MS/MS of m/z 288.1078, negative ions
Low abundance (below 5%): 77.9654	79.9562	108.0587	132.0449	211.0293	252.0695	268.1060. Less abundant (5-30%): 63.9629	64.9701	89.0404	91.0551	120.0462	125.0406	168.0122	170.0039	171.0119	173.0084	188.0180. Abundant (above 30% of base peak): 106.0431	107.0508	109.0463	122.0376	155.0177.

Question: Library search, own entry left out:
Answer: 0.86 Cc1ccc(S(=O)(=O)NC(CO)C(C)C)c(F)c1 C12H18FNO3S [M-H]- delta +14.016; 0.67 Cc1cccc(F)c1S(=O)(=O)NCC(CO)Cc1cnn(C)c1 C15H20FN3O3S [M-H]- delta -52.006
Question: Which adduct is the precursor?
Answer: [M-H]-
Question: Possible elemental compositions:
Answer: C13H20FNO3S (+1.0 ppm), C11H17F2N5S (-7.6 ppm), C9H22ClFN3O2P (+9.9 ppm); 27 CHNOPSFCl formulas within 10 ppm
Question: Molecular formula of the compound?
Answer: C13H20FNO3S
Question: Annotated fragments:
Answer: 252.0695 C12H14NO3S-; 173.0084 C7H6FO2S-; 168.0122 C7H6NO2S-; 155.0177 C7H7O2S-; 109.0463 C7H6F-; 91.0551 C7H7-; 64.9701 HO2S-; 63.9629 O2S-
Question: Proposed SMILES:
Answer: Cc1cccc(S(=O)(=O)NC(CO)C(C)(C)C)c1F
Question: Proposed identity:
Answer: 2-fluoro-N-[(2S)-1-hydroxy-3,3-dimethylbutan-2-yl]-3-methylbenzene-1-sulfonamide
Question: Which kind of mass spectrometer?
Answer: Bruker timsTOF Pro 2
Question: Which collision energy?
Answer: 40 eV
Question: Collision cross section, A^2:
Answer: 160.8
